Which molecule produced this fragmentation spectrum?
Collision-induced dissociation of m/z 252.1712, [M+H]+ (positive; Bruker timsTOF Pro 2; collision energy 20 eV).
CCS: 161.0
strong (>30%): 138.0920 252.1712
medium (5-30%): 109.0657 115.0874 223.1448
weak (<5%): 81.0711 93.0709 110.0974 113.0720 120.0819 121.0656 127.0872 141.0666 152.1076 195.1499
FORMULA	C13H21N3O2
SMILES	N1CCC2(CC1)CC2C(=O)N1CCNC(=O)C1C
NAME	4-{6-azaspiro[2.5]octane-1-carbonyl}-3-methylpiperazin-2-one
